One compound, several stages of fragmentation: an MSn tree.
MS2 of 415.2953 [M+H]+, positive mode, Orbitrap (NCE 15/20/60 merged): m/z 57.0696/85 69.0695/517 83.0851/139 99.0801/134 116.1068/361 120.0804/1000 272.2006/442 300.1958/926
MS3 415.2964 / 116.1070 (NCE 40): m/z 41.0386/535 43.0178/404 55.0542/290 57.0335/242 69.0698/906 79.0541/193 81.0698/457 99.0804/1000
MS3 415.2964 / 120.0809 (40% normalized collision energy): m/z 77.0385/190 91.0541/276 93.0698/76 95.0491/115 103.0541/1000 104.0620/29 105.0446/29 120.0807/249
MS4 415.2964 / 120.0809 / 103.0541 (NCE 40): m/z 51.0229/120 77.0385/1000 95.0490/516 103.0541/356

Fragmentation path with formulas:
C25H39N2O3+, minus C19H25NO2 gives C6H14NO+
C25H39N2O3+, minus C17H29NO3 gives C8H10N+, minus H3N gives C8H7+
- Which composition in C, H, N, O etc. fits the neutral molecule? C25H38N2O3
- Is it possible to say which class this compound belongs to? Organic acids and derivatives / Carboxylic acids and derivatives
- Can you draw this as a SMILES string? CC(C)C1CCC(C(=O)NC(Cc2ccccc2)C(=O)NCC2CCOCC2)CC1
